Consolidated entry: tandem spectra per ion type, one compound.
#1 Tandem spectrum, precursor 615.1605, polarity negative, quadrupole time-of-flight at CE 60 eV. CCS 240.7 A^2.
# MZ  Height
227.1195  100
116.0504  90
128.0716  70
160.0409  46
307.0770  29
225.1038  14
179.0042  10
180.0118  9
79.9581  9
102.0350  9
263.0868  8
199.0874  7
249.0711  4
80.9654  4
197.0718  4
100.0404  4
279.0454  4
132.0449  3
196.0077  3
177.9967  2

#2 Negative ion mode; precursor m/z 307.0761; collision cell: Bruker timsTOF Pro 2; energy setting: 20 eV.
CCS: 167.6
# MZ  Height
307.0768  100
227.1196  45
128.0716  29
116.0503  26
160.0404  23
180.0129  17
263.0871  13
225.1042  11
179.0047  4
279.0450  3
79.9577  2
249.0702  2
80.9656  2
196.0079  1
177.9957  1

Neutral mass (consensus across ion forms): 308.0839 from 615.1605 as [2M-H]-; 308.0834 from 307.0761 as [M-H]-
1. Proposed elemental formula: C14H16N2O4S
2. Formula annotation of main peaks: from the [M-H]- precursor, 263.0871 C13H15N2O2S-, 180.0129 C8H6NO2S-, 179.0047 C8H5NO2S-, 128.0716 C6H10NO2-, 116.0503 C8H6N-
3. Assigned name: 2-[N-cyclobutyl(3-cyanophenyl)methanesulfonamido]acetic acid
4. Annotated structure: N#Cc1cccc(CS(=O)(=O)N(CC(=O)O)C2CCC2)c1
